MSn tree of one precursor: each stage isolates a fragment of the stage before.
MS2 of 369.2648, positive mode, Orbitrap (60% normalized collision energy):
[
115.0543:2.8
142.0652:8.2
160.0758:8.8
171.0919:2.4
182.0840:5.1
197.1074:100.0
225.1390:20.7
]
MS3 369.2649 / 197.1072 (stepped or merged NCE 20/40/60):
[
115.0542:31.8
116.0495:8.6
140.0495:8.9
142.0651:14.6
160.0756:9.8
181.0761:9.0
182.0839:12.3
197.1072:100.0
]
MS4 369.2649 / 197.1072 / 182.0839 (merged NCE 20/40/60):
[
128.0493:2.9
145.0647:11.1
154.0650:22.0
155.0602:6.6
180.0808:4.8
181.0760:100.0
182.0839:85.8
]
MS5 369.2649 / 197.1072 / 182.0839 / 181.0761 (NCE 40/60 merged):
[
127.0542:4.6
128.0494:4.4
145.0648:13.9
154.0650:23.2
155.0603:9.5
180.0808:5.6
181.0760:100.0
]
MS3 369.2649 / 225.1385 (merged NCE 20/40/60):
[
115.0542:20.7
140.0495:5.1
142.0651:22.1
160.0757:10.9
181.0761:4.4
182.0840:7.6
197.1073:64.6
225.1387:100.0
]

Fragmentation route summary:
C22H33N4O+, minus C9H20N2O gives C13H13N2+, minus CH3 gives C12H10N2+, minus H gives C12H9N2+
C22H33N4O+, minus C7H16N2O gives C15H17N2+
Ion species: [M+H]+. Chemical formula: C22H32N4O. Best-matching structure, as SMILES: OC(CNCc1cc2ccccc2nc1N1CCCCC1)CN1CCCC1.
